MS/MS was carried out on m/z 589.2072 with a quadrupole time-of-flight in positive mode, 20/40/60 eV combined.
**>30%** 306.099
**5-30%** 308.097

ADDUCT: [2M+Na]+
FORMULA: C13H18ClN3O2
GROUPS: amide, alcohol, tertiary amine, pyridine, piperidine, aryl chloride
SMILES: NC(=O)CC1(O)CCCN(Cc2ccncc2Cl)C1
